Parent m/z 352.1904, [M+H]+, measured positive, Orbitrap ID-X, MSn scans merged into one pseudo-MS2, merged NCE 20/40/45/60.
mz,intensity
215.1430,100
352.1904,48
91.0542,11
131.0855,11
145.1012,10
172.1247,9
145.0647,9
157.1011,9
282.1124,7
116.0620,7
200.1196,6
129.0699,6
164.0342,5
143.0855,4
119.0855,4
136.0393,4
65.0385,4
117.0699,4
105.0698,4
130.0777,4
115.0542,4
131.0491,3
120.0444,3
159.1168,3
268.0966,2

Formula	C22H25NO3
Smiles	CC1(C)CCC(C)(C)c2ccc(C(=O)Nc3ccc(C(=O)O)cc3)cc21
